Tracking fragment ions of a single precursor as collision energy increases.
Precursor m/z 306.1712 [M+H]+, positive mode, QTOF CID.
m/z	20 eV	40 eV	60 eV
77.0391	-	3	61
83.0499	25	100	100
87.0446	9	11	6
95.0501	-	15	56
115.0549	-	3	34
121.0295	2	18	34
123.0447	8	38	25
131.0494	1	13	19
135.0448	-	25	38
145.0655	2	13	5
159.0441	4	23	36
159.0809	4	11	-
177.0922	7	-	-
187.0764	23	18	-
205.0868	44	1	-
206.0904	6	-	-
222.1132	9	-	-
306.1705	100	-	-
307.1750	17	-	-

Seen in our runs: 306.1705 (C17H24NO4+) tops the low-energy scan, 83.0499 (C5H7O+) tops the high-energy scan.
fragments: 205.0868 C12H13O3+, 187.0764 C12H11O2+, 159.0809 C11H11O+, 159.0441 C10H7O2+, 145.0655 C10H9O+, 135.0448 C8H7O2+, 131.0494 C9H7O+, 123.0447 C7H7O2+
formula: C17H23NO4
smiles: O=C(NCC1CCCO1)c1ccccc1OCC1CCCO1
